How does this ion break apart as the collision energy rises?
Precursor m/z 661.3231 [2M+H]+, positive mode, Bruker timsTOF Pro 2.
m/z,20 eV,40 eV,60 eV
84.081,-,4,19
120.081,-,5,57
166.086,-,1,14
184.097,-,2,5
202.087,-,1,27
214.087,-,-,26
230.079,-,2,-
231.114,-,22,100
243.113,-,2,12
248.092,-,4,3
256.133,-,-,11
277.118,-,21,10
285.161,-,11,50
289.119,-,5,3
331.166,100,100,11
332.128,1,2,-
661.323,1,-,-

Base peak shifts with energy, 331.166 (C18H23N2O4+) first, then 231.114 (C13H15N2O2+) at the top of the ramp.
What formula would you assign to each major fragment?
331.166 C18H23N2O4+; 285.161 C17H21N2O2+; 277.118 C14H17N2O4+; 256.133 C16H18NO2+; 243.113 C14H15N2O2+; 231.114 C13H15N2O2+; 214.087 C13H12NO2+; 202.087 C12H12NO2+
Anyone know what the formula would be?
C18H22N2O4
Structure, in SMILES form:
O=C(NC(Cc1ccccc1)C(=O)O)C1CC(=O)N(CC2CC2)C1
